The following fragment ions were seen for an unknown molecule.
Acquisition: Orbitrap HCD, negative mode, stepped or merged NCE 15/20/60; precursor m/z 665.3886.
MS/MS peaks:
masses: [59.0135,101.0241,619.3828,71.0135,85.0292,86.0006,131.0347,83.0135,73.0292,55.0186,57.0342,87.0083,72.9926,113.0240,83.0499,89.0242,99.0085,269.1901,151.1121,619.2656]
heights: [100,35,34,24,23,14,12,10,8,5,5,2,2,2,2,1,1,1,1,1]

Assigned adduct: [M+HCOO]-. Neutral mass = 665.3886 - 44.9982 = 620.3904 Da.
Candidate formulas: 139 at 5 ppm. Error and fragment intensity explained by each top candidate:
C39H56O4S +0.8 ppm, 100%
C31H52N6O7 +1.0 ppm, 100%
C32H48N10O3 -1.1 ppm, 100%
C35H56O9 -3.3 ppm, 100%
Rather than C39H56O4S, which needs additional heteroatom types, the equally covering C35H56O9 is selected (-3.3 ppm, RDBE 8).
Explaining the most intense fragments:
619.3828 C35H55O9-, loss of formic acid from the adduct (CH2O2)
131.0347 C5H7O4-, loss of C31H50O7
101.0241 C4H5O3-, loss of C32H52O8
86.0006 C3H2O3-, loss of C33H55O8
85.0292 C4H5O2-, loss of C32H52O9
83.0135 C4H3O2-, loss of C32H54O9
73.0292 C3H5O2-, loss of C33H52O9
71.0135 C3H3O2-, loss of C33H54O9
59.0135 C2H3O2-, loss of C34H54O9; acetate or sugar cross-ring ion
Fragment-to-structure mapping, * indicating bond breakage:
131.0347 *C1OCC(O)C(O)C1O
101.0241 *CC(O)C(O)C(*)O
85.0292 *C=C(C)C(=O)O
83.0135 *C=C(C)C(=O)O
Result: (24E)-12,15-Dihydroxy-3-(pentopyranosyloxy)-9,19-cyclolanost-24-en-26-oic acid | C35H56O9 | CC(=CCCC(C)C1CC(O)C2(C)C3CCC4C(C)(C)C(OC5OCC(O)C(O)C5O)CCC45CC35CC(O)C12C)C(=O)O
Which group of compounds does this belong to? Lipids and lipid-like molecules > Steroids and steroid derivatives > Steroidal glycosides
